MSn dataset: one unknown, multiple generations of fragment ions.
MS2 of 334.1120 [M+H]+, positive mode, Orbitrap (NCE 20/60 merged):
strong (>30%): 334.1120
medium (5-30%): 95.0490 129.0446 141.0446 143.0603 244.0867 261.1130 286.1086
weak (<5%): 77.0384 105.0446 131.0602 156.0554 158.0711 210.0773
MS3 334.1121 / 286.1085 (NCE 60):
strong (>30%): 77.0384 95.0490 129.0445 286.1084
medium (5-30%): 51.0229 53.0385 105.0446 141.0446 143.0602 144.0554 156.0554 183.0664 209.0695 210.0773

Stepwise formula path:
C18H16N5S+, minus CH4S gives C17H12N5+
formula	C18H15N5S
smiles	CSc1nc(Nc2ccccc2)c2cnn(-c3ccccc3)c2n1
